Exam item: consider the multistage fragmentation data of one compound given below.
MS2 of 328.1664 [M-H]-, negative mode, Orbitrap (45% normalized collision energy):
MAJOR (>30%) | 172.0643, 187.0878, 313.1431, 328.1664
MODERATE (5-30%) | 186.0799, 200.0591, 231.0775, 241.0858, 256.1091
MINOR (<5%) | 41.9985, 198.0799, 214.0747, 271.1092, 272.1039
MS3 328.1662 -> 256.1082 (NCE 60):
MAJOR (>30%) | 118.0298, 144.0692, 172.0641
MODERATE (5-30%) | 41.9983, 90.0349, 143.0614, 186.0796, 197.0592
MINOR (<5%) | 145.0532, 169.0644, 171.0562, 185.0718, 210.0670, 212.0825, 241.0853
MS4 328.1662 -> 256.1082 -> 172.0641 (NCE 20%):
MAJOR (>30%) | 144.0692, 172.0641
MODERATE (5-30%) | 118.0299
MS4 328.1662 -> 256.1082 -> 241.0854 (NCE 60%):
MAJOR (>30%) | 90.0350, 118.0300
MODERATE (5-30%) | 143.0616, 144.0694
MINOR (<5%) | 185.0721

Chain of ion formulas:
C18H22N3O3- -(C4H8O)-> C14H14N3O2- -(C4H6NO)-> C10H8N2O-
C18H22N3O3- -(C4H8O)-> C14H14N3O2- -(CH3)-> C13H11N3O2-
- Predicted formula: C18H23N3O3
- What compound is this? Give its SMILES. COc1cccc(-c2nc(C(=O)N3CCOCC3(C)C)c(C)[nH]2)c1
